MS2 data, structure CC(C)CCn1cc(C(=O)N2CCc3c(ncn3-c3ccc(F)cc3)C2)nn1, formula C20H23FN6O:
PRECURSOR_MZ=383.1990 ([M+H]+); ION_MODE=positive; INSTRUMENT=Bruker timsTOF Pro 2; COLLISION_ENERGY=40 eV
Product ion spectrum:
strong (>30%): 189.083 [C11H10FN2+] 201.083 [C12H10FN2+] 216.094 [C12H11FN3+] 244.089 [C13H11FN3O+]
medium (5-30%): 122.097 140.108 166.098 [C8H12N3O+] 174.073 [C11H9FN+] 213.080 218.110 [C12H13FN3+] 225.083 228.094 [C13H11FN3+]
weak (<5%): 80.050 147.059 149.071 [C8H9N2O+] 200.076 [C12H9FN2+]
CCS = 204.3
